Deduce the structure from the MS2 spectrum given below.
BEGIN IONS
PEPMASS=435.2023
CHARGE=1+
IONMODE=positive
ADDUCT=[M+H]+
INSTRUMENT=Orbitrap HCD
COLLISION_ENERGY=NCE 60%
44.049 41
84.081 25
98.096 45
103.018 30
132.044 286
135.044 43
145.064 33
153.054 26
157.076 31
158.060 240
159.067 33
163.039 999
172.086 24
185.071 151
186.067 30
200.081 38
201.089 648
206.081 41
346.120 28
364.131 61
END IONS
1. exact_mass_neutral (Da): 434.1954
2. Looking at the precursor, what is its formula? C24H27N4O4+
3. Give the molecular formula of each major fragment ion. 201.089 C11H11N3O+, 185.071 C11H9N2O+, 163.039 C9H7O3+, 158.060 C10H8NO+, 135.044 C8H7O2+, 132.044 C8H6NO+, 98.096 C6H12N+, 44.049 C2H6N+
4. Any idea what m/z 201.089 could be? C11H11N3O+
5. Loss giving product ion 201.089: C13H16NO3
6. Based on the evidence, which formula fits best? C24H26N4O4
7. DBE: 14
8. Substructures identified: ester; amide; methoxy; tertiary amine; benzene ring; pyrrolidine
9. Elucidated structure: COC(=O)c1ccc(C(=O)NCc2nn(CCN3CCCC3)c(=O)c3ccccc23)cc1
